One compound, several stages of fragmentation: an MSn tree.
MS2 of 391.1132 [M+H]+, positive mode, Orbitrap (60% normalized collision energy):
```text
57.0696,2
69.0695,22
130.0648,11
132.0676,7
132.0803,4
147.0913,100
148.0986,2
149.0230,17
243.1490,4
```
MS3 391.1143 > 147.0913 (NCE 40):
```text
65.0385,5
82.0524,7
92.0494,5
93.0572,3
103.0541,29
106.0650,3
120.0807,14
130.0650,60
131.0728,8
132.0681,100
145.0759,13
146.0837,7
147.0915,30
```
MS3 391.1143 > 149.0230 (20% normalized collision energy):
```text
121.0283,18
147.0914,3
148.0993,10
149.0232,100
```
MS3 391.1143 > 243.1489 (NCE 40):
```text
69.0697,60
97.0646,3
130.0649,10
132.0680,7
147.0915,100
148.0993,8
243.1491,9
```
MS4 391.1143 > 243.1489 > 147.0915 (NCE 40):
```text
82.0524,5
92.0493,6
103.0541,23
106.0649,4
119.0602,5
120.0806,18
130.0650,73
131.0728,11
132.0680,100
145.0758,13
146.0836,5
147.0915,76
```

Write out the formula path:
C19H23N2O3S2+ -(C10H12O3S2)-> C9H11N2+
C19H23N2O3S2+ -(C4H4O2S2)-> C15H19N2O+ -(C6H8O)-> C9H11N2+
formula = C19H22N2O3S2
smiles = O=C(Nc1ccc2c(c1)CCCN2S(=O)(=O)c1cccs1)C1CCCC1
